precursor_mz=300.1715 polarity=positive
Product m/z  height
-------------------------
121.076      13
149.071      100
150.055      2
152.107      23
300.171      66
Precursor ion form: [M+H]+
Suggest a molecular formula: C17H21N3O2
Formula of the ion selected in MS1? C17H22N3O2+
Assign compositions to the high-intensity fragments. 152.107 C9H14NO+, 149.071 C8H9N2O+, 121.076 C7H9N2+
Compound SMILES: CCOc1ccccc1N(C)C(=O)C1CC1c1cnn(C)c1
Substance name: (1R,2R)-N-(2-ethoxyphenyl)-N-methyl-2-(1-methyl-1H-pyrazol-4-yl)cyclopropane-1-carboxamide
Instrument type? Bruker timsTOF Pro 2
Which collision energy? 20 eV
Collision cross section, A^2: 176.6
